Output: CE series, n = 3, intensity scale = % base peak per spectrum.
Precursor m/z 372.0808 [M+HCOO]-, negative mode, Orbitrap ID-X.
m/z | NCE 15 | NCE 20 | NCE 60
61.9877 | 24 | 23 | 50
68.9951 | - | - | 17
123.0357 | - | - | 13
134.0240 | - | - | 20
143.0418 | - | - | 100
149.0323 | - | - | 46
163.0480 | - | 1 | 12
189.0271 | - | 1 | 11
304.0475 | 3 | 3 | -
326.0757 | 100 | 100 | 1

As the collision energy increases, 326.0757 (C14H11F3N3O3-) gives way to 143.0418 (C6H5F2N2-) as the dominant ion.
For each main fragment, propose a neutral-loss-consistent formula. 326.0757 C14H11F3N3O3-, 163.0480 C6H6F3N2-, 149.0323 C5H4F3N2-, 143.0418 C6H5F2N2-, 134.0240 C7H4NO2-, 123.0357 C6H4FN2-, 68.9951 CF3-. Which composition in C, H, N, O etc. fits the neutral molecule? C14H12F3N3O3. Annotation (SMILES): Cc1cc(C(F)(F)F)nn1CC(=O)Nc1ccc2c(c1)OCO2. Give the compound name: N-(1,3-benzodioxol-5-yl)-2-[5-methyl-3-(trifluoromethyl)-1H-pyrazol-1-yl]acetamide.
